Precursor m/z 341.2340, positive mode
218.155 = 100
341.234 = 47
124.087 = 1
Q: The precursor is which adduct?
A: [M+H]+
Q: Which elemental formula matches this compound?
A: C20H28N4O
Q: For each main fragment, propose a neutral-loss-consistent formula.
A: 218.155 C14H20NO+
Q: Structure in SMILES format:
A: OCC1(Cc2ccccc2)CCN(Cc2nnc3n2CCCC3)CC1
Q: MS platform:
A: Bruker timsTOF Pro 2
Q: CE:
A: 20 eV
Q: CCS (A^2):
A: 189.0
